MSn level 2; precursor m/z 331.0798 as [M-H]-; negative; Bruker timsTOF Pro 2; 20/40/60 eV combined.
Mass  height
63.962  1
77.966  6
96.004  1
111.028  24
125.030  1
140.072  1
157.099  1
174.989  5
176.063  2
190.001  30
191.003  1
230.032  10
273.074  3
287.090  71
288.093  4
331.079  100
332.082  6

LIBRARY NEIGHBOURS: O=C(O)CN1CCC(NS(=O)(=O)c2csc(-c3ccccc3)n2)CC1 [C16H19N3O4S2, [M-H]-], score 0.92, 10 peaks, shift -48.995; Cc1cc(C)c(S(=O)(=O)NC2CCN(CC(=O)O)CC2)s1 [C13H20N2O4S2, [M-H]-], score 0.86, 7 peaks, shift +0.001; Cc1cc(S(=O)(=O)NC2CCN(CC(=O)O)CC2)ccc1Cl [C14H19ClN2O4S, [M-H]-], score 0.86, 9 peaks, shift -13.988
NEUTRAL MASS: 332.0864
CANDIDATE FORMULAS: C13H20N2O4S2 (+1.9 ppm), C12H23F2O2PS2 (+7.7 ppm), C8H16Cl2F2N8 (+8.3 ppm), C12H13N8O2P (-8.5 ppm); 87 CHNOPSFCl formulas within 10 ppm
FORMULA: C13H20N2O4S2
FRAGMENTS: 287.090 C12H19N2O2S2-, 230.032 C9H12NO2S2-, 190.001 C6H8NO2S2-, 111.028 C6H7S-, 77.966 NO2S-
SMILES: Cc1cc(S(=O)(=O)NC2CCN(CC(=O)O)CC2)sc1C
